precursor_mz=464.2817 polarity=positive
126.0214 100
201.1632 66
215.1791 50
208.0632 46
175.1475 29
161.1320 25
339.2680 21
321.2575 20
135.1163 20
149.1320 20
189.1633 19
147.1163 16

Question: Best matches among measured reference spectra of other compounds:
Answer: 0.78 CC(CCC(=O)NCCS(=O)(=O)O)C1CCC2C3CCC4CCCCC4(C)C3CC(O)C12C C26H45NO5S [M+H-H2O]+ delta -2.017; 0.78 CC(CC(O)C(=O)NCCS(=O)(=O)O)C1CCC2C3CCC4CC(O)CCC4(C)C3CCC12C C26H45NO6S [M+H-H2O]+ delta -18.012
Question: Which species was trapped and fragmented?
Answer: [M+H-2H2O]+
Question: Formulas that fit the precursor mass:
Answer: C19H42FN7O5S (+0.7 ppm), C26H45NO6S (-2.4 ppm), C22H41N7O4S (+3.0 ppm), C21H43ClFN5O5 (+3.8 ppm), C29H41NO6 (+4.3 ppm); 49 CHNOPSFCl formulas within 5 ppm
Question: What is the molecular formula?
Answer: C26H45NO6S
Question: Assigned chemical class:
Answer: Bile acids, alcohols and derivatives
Question: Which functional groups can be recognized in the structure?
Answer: amide, alcohol, sulfonic acid, steroid-type tetracycle
Question: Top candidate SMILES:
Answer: CC(CCC(=O)NCCS(=O)(=O)O)C1CCC2C3C(O)CC4CC(O)CCC4(C)C3CCC12C
Question: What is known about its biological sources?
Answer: Homo sapiens
Question: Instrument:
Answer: Orbitrap ID-X
Question: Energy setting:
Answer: NCE 30
